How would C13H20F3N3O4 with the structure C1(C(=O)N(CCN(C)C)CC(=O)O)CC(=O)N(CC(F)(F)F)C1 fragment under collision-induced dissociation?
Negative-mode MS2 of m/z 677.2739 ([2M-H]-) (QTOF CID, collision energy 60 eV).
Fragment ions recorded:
mz,intensity,formula
183.114,100,C9H15N2O2-
338.133,35,C13H19F3N3O4-
164.032,14,
145.098,13,C6H13N2O2-
112.040,13,C5H6NO2-
124.021,9,C6H3FNO-
172.022,9,C7H4F2NO2-
194.043,9,C7H7F3NO2-
169.135,8,C9H17N2O-
124.076,7,C7H10NO-
138.056,7,C7H8NO2-
274.138,7,C12H18F2N3O2-
CCS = 248.7
